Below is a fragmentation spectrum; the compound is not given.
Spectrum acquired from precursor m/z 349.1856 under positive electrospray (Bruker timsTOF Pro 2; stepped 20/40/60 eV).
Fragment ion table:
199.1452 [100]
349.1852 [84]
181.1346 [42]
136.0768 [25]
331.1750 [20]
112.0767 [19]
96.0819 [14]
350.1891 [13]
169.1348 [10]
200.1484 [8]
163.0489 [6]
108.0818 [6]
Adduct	[M+H]+
Neutral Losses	H2O (water) to 331.1750
Formula	C15H23F3N4O2
Smiles	CN(C)C(=O)CC1(O)CCCN(Cc2nccn2CC(F)(F)F)C1
Name	2-(3-hydroxy-1-{[1-(2,2,2-trifluoroethyl)-1H-imidazol-2-yl]methyl}piperidin-3-yl)-N,N-dimethylacetamide
